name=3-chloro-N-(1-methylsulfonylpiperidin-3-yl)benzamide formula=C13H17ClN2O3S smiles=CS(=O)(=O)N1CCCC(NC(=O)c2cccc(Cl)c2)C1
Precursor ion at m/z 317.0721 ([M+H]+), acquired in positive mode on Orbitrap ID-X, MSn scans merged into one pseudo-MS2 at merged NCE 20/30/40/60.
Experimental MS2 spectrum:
51.0229; 4 C4H3+
53.0022; 5 C3HO+
56.0494; 5 C3H6N+
65.0385; 6 C5H5+
74.0151; 12 C6H2+
75.0229; 77 C6H3+
84.0806; 18 C5H10N+
84.9839; 6
93.0334; 6 C6H5O+
94.0412; 9
110.9995; 8 C6H4Cl+
129.0100; 57
138.9944; 100 C7H4ClO+
139.0056; 43
162.0584; 17 C6H12NO2S+
317.0725; 32 C13H18ClN2O3S+
